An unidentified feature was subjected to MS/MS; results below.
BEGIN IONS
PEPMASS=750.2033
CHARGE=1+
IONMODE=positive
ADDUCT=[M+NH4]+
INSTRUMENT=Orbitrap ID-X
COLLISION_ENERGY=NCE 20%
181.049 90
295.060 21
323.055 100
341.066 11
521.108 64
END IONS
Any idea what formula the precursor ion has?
C37H36NO16+
What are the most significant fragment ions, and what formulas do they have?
521.108 C27H21O11+; 323.055 C18H11O6+; 181.049 C9H9O4+
Deduce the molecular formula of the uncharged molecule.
C37H32O16
Count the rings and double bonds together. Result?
22
What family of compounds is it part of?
Phenylpropanoids and polyketides > 2-arylbenzofuran flavonoids
Deduced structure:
COC(=O)C(Cc1ccc(O)c(O)c1)OC(=O)C1c2c(C=CC(=O)OC(Cc3ccc(O)c(O)c3)C(=O)O)ccc(O)c2OC1c1ccc(O)c(O)c1
Molecule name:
9''-Methyl salvianolate B
